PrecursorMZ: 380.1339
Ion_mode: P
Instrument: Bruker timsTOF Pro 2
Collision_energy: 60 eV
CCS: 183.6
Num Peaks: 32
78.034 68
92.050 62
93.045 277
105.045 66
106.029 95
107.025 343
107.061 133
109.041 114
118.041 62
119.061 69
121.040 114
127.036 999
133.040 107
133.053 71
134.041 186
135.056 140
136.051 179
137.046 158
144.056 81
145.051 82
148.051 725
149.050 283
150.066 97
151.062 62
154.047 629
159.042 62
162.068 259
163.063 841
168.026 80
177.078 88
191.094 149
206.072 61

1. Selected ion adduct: [M+H]+
2. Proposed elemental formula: C17H16F3N5O2
3. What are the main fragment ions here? 145.051 C7H5N4+; 92.050 C6H6N+
4. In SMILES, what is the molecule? c1ccc(NC(=O)CN(CC)c2ncnc3onc(C)c23)c(C(F)(F)F)c1
